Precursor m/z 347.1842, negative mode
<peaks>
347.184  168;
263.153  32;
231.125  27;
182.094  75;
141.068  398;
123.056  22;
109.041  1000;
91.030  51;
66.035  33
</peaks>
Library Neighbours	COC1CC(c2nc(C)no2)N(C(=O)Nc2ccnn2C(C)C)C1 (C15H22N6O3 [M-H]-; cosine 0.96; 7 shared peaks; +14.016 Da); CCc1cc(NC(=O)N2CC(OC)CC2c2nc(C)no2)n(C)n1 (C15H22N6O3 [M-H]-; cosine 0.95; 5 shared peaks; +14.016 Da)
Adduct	[M-H]-
Candidate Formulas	C16H24N6O3 (+1.4 ppm), C16H32N2O2S2 (+2.7 ppm), C15H29ClN4O3 (-3.9 ppm); 36 CHNOPSFCl formulas within 10 ppm
Formula	C16H24N6O3
Rdbe	8
Smiles	CCCc1cc(NC(=O)N2CC(OC)CC2c2nc(C)no2)n(C)n1
Instrument	Bruker timsTOF Pro 2
Collision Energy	20/40/60 eV combined
Ccs	192.7
